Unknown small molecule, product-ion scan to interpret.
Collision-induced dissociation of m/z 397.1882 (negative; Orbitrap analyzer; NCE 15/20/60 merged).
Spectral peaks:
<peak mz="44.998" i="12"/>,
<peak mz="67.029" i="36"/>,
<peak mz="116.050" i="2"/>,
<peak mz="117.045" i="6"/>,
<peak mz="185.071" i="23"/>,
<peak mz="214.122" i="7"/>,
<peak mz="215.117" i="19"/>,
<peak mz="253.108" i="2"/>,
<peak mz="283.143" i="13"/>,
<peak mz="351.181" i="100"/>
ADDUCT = [M+HCOO]-
FORMULA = C20H24N4O2
SMILES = Cc1oc(-c2ccc(NC(=O)CC(C)(C)C)cc2)nc1Cn1cccn1
NAME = 3,3-DIMETHYL-N-(4-{5-METHYL-4-[(1H-PYRAZOL-1-YL)METHYL]-1,3-OXAZOL-2-YL}PHENYL)BUTANAMIDE
